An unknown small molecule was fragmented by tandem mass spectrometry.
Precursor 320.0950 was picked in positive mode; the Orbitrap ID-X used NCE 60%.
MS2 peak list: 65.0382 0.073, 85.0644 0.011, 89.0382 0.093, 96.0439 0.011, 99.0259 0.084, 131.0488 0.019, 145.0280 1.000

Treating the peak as [M+H]+ leaves a neutral of 320.0950 - 1.0073 = 319.0877 Da.
Of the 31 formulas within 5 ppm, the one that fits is C16H17NO4S (-0.3 ppm, RDBE 9).
The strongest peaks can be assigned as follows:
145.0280 C9H5O2+, loss of C7H13NO2S
99.0259 C5H7S+, loss of C11H11NO4
89.0382 C7H5+, loss of C9H13NO4S
Product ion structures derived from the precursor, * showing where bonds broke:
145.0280 *C(=O)c1cc2ccccc2o1
This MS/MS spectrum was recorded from COC(=O)CSC1CCN(C(=O)c2cc3ccccc3o2)C1, which has the formula C16H17NO4S.
